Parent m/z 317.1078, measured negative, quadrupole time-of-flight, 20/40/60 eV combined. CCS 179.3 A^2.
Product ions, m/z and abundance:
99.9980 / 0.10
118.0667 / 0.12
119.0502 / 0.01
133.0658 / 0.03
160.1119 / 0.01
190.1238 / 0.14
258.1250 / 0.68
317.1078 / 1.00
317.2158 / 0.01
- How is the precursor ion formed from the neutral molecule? [M-H]-
- Which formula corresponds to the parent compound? C15H18N4O2S
- Elucidated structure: CC1(C)COC(c2ccccc2)CN1C(=O)Nc1nncs1
